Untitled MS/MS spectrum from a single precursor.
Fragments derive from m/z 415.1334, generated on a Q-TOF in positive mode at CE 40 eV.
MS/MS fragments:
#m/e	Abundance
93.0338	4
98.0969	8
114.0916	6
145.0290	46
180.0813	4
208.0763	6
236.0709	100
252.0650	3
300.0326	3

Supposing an [M+H]+ ion, M works out to 415.1334 - 1.0073 = 414.1261 Da.
Formula: C21H22N2O5S, +2.9 ppm, RDBE 12 (one of 216 candidates at 10 ppm).
Fragment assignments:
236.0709 C15H10NO2+, loss of C6H13NO3S
208.0763 C14H10NO+, loss of C7H13NO4S
145.0290 C9H5O2+, loss of C12H18N2O3S
114.0916 C6H12NO+, loss of C15H11NO4S
98.0969 C6H12N+, loss of C15H11NO5S
Proposed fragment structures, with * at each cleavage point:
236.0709 *c1ccc(NC(=O)c2cc3ccccc3o2)cc1
145.0290 *C(=O)c1cc2ccccc2o1
114.0916 *N1CC(C)OC(C)C1
This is N-{4-[(2,6-dimethylmorpholin-4-yl)sulfonyl]phenyl}-1-benzofuran-2-carboxamide (C21H22N2O5S): CC1CN(S(=O)(=O)c2ccc(NC(=O)c3cc4ccccc4o3)cc2)CC(C)O1
